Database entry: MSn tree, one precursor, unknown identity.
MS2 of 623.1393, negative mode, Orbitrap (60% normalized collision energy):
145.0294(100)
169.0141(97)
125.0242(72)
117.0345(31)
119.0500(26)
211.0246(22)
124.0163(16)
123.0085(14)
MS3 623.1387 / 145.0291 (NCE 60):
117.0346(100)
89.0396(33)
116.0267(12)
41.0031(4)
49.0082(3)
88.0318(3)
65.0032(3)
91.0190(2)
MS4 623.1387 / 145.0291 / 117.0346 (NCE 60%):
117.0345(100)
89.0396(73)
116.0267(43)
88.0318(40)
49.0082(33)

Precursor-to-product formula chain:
C31H27O14-, minus C22H22O12 gives C9H5O2-, minus CO gives C8H5O-
ADDUCT	[M-H]-
FORMULA	C31H28O14
SMILES	c1(O)ccc(C=CC(=O)OCC2OC(OC(=O)c3cc(O)c(O)c(O)c3)C(OC(=O)C=Cc3ccc(O)cc3)C(O)C2O)cc1
